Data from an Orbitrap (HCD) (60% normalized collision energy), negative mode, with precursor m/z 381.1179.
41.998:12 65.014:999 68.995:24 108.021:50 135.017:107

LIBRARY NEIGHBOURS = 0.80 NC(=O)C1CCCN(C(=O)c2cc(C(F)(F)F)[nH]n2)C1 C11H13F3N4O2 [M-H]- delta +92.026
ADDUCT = [M-H]-
NEUTRAL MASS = 382.1253
CANDIDATE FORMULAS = C17H17F3N4O3 (-0.3 ppm), C11H19FN6O8 (+0.9 ppm), C14H27ClN4O2S2 (-3.2 ppm), C10H23ClN10S2 (+3.8 ppm); 72 CHNOPSFCl formulas within 5 ppm
FORMULA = C17H17F3N4O3
FRAGMENTS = 135.017 C4H2F3N2-; 65.014 C3HN2-
GROUPS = amide; benzene ring; morpholine; pyrazole; trifluoromethyl
SMILES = O=C(Nc1cccc(C(=O)N2CCOCC2)c1C)c1cc(C(F)(F)F)[nH]n1
